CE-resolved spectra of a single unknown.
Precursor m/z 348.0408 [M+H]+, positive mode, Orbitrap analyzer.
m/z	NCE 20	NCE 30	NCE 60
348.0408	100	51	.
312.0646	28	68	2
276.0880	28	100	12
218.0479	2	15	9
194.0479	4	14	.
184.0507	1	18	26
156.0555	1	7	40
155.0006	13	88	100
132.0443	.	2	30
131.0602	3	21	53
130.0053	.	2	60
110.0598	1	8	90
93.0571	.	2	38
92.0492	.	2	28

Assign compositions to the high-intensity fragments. 312.0646 C15H11ClN5O+, 276.0880 C15H10N5O+, 184.0507 C10H6N3O+, 93.0571 C6H7N+, 92.0492 C6H6N+. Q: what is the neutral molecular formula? C15H11Cl2N5O. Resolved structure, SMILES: O=c1c(Cl)c(NCc2ccccn2)cnn1-c1cccc(Cl)n1.
